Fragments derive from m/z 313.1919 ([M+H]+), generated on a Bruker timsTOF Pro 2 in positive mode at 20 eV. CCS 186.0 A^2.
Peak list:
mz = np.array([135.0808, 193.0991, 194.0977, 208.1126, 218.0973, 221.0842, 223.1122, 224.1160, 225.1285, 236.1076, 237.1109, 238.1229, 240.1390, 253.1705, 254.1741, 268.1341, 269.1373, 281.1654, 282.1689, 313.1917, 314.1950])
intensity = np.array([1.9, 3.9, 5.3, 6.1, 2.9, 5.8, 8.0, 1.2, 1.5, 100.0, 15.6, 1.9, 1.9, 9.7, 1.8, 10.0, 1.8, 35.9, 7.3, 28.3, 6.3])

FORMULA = C19H24N2O2
SMILES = CN(C)Cc1cccc(NC(=O)C(C)(OC)c2ccccc2)c1
